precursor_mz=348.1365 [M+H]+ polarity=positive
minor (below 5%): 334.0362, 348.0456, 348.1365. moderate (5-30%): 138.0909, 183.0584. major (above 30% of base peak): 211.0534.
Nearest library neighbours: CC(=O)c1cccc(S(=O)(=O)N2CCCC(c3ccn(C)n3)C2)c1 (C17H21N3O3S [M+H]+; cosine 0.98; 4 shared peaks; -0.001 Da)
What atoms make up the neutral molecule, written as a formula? C17H21N3O3S
Peak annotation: 211.0534 C9H11N2O2S+, 183.0584 C8H11N2OS+, 138.0909 C8H12NO+
Translate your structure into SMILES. C(C)Cc1cc(=O)nc(SCC(=O)Nc2ccc(OCC)cc2)[nH]1
Instrument: Orbitrap ID-X
Energy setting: 20% (normalized)
